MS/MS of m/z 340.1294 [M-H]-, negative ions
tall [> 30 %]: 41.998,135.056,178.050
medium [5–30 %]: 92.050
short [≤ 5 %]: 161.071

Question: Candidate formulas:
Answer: C12H20N7O3P (+0.4 ppm), C13H19F4N3O3 (+1.2 ppm), C11H16FN9O3 (+1.9 ppm), C18H19N3O4 (-2.6 ppm); 28 CHNOPSFCl formulas within 5 ppm
Question: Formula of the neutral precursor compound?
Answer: C18H19N3O4
Question: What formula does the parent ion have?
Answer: C18H18N3O4-
Question: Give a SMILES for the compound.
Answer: Cc1ccc(C(=O)NCCNC(=O)c2ccc3c(c2)OCCO3)cn1
Question: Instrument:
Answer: Orbitrap ID-X
Question: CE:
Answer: 45% (normalized)
